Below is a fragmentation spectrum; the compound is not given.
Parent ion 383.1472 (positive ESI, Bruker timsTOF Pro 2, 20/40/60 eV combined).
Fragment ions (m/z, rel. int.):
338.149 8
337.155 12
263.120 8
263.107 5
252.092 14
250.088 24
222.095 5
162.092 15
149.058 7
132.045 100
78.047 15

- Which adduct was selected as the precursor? [M+K]+
- Propose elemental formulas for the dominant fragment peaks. 338.149 C17H23KN4O+; 162.092 C10H12NO+; 149.058 C9H9O2+; 132.045 C8H6NO+
- Fragment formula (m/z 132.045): C8H6NO+
- Which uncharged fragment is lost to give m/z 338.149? CHO2
- Identify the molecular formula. C18H24N4O3
- Unsaturation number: 9
- Name: 5-[3-(3-methyl-1,2,4-oxadiazol-5-yl)piperidine-1-carbonyl]-2-(2-methylpropoxy)pyridine
- Structural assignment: Cc1noc(C2CCCN(C(=O)c3ccc(OCC(C)C)nc3)C2)n1
